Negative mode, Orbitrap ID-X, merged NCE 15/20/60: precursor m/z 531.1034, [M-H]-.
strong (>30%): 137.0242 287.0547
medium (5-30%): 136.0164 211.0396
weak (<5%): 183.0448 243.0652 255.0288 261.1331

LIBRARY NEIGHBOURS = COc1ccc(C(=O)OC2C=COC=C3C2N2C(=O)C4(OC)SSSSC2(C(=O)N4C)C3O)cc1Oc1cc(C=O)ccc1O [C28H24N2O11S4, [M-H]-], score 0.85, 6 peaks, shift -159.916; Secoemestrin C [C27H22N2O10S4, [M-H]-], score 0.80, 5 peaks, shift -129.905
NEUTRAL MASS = 532.1118
FORMULA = C27H20N2O10
NAME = Dethiosecoemestrin
SMILES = COc1ccc(C(=O)OC2C=COC=C3C=C4C(=O)N(C)C(=O)C(=O)N4C32)cc1Oc1cc(C=O)ccc1O
